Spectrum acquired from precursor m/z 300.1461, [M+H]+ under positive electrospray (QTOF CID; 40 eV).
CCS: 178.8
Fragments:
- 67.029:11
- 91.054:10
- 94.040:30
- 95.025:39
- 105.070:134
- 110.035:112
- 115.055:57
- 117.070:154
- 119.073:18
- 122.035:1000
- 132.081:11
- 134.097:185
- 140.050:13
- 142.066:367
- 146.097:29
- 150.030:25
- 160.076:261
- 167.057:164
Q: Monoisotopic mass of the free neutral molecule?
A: 299.1382
Q: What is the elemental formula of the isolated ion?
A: C15H18N5O2+
Q: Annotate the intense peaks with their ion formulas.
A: 167.057 C6H7N4O2+, 160.076 C10H10NO+, 142.066 C10H8N+, 134.097 C9H12N+, 122.035 C5H4N3O+, 117.070 C9H9+, 110.035 C4H4N3O+, 105.070 C8H9+
Q: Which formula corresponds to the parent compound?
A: C15H17N5O2
Q: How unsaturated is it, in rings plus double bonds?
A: 10
Q: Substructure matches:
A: amide; urea; benzene ring; pyrazole
Q: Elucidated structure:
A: NC(=O)Cn1cc(NC(=O)N2CCc3ccccc3C2)cn1
